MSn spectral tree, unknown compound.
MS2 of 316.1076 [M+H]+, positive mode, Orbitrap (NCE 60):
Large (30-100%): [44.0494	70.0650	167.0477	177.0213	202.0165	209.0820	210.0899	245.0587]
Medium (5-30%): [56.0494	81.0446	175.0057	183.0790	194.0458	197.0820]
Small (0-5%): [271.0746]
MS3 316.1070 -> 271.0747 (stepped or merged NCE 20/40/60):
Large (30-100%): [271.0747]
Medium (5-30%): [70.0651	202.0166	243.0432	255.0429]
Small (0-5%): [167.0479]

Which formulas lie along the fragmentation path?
C14H15ClN7+ -(H3N3)-> C14H12ClN4+
Formula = C14H14ClN7
Name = 3-(4-chlorophenyl)-7-(piperazin-1-yl)-3H-[1,2,3]triazolo[4,5-d]pyrimidine
Smiles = Clc1ccc(-n2nnc3c(N4CCNCC4)ncnc32)cc1
